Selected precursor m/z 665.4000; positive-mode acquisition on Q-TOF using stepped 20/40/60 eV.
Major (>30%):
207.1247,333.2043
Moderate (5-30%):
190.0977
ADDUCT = [2M+H]+
FORMULA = C16H24N6O2
NAME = 3-{1-[(5-tert-butyl-1,3,4-oxadiazol-2-yl)methyl]piperidin-3-yl}-1H-pyrazole-5-carboxamide
SMILES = CC(C)(C)c1nnc(CN2CCCC(c3cc(C(N)=O)[nH]n3)C2)o1
